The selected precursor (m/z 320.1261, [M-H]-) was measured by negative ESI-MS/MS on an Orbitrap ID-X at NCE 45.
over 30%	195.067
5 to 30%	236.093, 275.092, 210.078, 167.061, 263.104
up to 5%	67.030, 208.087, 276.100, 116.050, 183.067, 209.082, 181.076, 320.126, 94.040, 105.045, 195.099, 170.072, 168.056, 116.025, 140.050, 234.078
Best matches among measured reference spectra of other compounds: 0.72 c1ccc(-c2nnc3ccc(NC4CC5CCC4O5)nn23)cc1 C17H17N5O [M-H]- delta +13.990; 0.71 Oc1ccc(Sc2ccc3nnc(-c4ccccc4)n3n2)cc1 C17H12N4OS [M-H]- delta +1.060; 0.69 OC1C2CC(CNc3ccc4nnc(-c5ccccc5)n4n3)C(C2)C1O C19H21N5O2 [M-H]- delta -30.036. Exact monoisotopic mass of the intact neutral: 321.1338. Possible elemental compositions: C16H23N3S2 (+0.1 ppm), C16H15N7O (-1.3 ppm), C14H24ClNO5 (-2.9 ppm); 20 CHNOPSFCl formulas within 5 ppm. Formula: C16H15N7O. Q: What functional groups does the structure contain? alcohol, benzene ring, pyrazole. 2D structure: OCCn1cc(Nc2ccc3nnc(-c4ccccc4)n3n2)cn1.
